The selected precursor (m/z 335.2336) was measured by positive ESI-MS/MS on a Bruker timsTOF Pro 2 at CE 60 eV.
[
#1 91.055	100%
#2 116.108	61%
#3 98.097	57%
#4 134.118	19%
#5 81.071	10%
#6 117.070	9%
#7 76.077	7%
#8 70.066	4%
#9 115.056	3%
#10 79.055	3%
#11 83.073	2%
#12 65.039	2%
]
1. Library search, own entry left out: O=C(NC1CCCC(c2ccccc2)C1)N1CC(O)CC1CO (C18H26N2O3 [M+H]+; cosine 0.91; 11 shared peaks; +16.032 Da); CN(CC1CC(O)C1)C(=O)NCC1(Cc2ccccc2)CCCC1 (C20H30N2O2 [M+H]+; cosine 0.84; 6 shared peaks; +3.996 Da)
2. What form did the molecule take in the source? [M+H]+
3. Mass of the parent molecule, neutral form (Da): 334.2256
4. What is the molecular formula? C19H30N2O3
5. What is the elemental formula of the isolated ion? C19H31N2O3+
6. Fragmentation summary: 134.118 C6H16NO2+; 117.070 C9H9+; 116.108 C6H14NO+; 98.097 C6H12N+; 91.055 C7H7+; 81.071 C6H9+; 76.077 C3H10NO+; 70.066 C4H8N+
7. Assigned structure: CC(O)CN(C(=O)NC1CCC(c2ccccc2)CC1)C(C)CO
